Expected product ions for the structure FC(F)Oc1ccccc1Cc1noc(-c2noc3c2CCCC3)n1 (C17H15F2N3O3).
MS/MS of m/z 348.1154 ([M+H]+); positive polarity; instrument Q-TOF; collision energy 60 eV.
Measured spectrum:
- high, over 30%: 77.0391 [C6H5+], 103.0419 [C7H5N+], 109.0452 [C7H6F+], 150.0557
- mid, 5 to 30%: 79.0549, 80.0134 [C4H2NO+], 82.0291 [C4H4NO+], 83.0296, 94.0656 [C6H8N+], 102.0348, 104.0497 [C7H6N+], 107.0496 [C7H7O+], 117.0579, 129.0456, 130.0531 [C8H6N2+], 131.0616, 132.0451, 157.0405, 158.0489
- low, up to 5%: 93.0571 [C6H7N+]
